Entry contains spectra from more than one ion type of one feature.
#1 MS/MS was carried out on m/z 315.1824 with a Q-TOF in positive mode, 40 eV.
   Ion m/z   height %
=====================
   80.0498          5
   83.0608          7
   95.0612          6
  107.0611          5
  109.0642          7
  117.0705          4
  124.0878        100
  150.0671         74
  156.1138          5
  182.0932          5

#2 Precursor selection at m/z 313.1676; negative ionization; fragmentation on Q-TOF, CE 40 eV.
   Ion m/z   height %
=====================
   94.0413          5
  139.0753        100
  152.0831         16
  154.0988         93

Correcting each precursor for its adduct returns 314.1751 from 315.1824 as [M+H]+, 314.1749 from 313.1676 as [M-H]-.
Question: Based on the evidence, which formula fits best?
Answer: C17H22N4O2
Question: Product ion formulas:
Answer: from the [M+H]+ precursor, 150.0671 C7H8N3O+, 124.0878 C6H10N3+, 95.0612 C5H7N2+, 83.0608 C4H7N2+, 80.0498 C5H6N+
Question: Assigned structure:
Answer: COCCc1cc(NC(=O)NC2Cc3ccccc3C2)n(C)n1
